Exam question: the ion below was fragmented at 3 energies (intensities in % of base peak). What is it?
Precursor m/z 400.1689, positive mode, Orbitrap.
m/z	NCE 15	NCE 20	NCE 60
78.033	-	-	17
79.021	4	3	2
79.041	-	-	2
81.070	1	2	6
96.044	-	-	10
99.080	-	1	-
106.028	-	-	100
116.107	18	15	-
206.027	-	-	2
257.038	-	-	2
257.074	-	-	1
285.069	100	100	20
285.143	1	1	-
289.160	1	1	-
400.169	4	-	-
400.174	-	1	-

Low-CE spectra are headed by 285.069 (C15H13N2O2S+); high-CE spectra are headed by 106.028 (C6H4NO+).
{"adduct": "[M+H]+", "fragments": "285.069 C15H13N2O2S+, 116.107 C6H14NO+, 106.028 C6H4NO+, 96.044 C5H6NO+, 78.033 C5H4N+", "formula": "C21H25N3O3S", "smiles": "O=C(Nc1sc2c(c1C(=O)NC1CCC(O)CC1)CCCC2)c1cccnc1"}
